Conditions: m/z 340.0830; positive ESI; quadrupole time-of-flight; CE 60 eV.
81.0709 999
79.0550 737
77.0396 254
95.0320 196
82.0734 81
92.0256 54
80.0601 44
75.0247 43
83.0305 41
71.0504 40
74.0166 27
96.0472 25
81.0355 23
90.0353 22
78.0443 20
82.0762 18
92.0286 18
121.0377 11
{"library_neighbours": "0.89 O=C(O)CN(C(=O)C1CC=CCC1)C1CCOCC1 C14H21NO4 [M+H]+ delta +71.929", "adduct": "[M+H]+", "formula": "C13H16F3NO4S", "fragments": "92.0256 C6H4O+, 81.0709 C6H9+, 71.0504 C4H7O+", "smiles": "O=S(=O)(NC1CCCOCC1)c1ccccc1OC(F)(F)F"}
